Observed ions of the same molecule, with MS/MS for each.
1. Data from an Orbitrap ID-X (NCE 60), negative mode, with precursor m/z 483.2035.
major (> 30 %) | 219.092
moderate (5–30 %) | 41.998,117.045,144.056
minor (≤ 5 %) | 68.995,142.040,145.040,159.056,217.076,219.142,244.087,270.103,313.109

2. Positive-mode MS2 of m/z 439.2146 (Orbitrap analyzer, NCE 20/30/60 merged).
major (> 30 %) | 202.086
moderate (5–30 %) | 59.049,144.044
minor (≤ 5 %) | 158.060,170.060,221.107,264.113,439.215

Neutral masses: 438.2053 from 483.2035 as [M+HCOO]-, 438.2073 from 439.2146 as [M+H]+.
Deduce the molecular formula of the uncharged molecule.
C27H26N4O2
What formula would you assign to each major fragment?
from the [M+HCOO]- precursor, 219.092 C15H11N2-, 117.045 C7H5N2-, 41.998 CNO-
Can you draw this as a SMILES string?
COCCn1cc(C(=O)NC(Cc2ccccc2)c2nc3ccccc3[nH]2)c2ccccc21
